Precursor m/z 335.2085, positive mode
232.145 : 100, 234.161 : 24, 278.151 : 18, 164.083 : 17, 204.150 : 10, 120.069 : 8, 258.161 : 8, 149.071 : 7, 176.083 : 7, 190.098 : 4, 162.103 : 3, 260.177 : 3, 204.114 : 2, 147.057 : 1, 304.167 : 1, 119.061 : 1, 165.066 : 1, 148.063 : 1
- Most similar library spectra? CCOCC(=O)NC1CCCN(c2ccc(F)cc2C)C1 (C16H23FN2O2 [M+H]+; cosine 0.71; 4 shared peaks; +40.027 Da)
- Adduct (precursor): [M+H]+
- Which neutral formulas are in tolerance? C10H26N10OS (+0.1 ppm), C17H26N4O3 (+2.2 ppm), C17H26F4N2 (-5.9 ppm), C10H23FN10O2 (+6.8 ppm), C14H27F5N2O (-9.4 ppm); 20 CHNOPSFCl formulas within 10 ppm
- What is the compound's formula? C17H26N4O3
- Formula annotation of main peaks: 278.151 C14H20N3O3+, 234.161 C13H20N3O+, 232.145 C13H18N3O+
- What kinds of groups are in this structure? carboxylic acid, amide, tertiary amine, pyridine, piperazine
- Propose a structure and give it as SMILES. CC(C)CC(NC(=O)c1ccnc(N2CCN(C)CC2)c1)C(=O)O
- Instrument: Bruker timsTOF Pro 2
- CE: 40 eV
- Collision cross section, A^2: 190.9
